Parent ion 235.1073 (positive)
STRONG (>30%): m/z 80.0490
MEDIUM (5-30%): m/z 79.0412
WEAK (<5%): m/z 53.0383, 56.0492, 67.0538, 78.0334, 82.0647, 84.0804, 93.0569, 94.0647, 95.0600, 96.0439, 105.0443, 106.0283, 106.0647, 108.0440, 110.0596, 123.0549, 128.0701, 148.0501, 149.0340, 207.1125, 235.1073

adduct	[M+H]+
candidate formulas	C10H16F2N2S (-0.9 ppm), C12H14N2O3 (-1.8 ppm), C7H15ClN6O (+1.9 ppm), C7H14F4N2O2 (+3.8 ppm); 5 CHNOPSFCl formulas within 5 ppm
formula	C12H14N2O3
fragments	108.0440 C6H6NO+; 96.0439 C5H6NO+; 82.0647 C5H8N+; 80.0490 C5H6N+; 79.0412 C5H5N+; 56.0492 C3H6N+
diagnostic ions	84.0804 = tetrahydropyridinium (piperidine type)
smiles	O=C(O)C1CCCN(C(=O)c2ccncc2)C1
name	1-Isonicotinoyl-3-piperidinecarboxylic acid
instrument	Orbitrap ID-X
collision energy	NCE 60
